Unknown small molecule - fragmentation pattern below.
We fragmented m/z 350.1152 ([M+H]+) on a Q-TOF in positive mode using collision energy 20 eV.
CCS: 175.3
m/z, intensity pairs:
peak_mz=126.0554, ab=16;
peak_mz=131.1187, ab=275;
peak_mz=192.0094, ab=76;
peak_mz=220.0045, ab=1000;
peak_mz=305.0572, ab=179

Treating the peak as [M+H]+ leaves a neutral of 350.1152 - 1.0073 = 349.1079 Da.
formula_candidates=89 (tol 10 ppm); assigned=C14H18F3N3O2S; error=+2.1 ppm; rdbe=6
Peak-by-peak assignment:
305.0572 C12H12F3N2O2S+, loss of dimethylamine or ethylamine (C2H7N)
220.0045 C8H5F3NOS+, loss of C6H14N2O
192.0094 C7H5F3NS+, loss of C7H14N2O2
131.1187 C6H15N2O+, loss of C8H4F3NOS
Fragmentation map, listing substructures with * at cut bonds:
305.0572 *C(=O)CN(CC)C(=O)CSc1ccc(C(F)(F)F)cn1
220.0045 *C(=O)CSc1ccc(C(F)(F)F)cn1
192.0094 *CSc1ccc(C(F)(F)F)cn1
131.1187 *N(CC)CC(=O)NCC
Answer: N-ethyl-2-(N-ethyl-2-{[5-(trifluoromethyl)pyridin-2-yl]sulfanyl}acetamido)acetamide; C14H18F3N3O2S; CCNC(=O)CN(CC)C(=O)CSc1ccc(C(F)(F)F)cn1
